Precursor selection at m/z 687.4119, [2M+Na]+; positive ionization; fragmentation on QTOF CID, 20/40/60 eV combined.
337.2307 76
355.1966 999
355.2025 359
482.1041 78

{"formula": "C19H28N2O3"}
